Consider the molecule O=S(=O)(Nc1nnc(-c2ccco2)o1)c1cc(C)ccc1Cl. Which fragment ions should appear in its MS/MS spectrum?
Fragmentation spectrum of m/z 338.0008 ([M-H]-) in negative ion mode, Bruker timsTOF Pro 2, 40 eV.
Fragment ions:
S (over 30%)	228.984
M (5 to 30%)	98.931 103.968 125.017 [C7H6Cl-] 149.023 165.022 188.978 [C7H6ClO2S-]
W (up to 5%)	79.018
CCS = 173.7
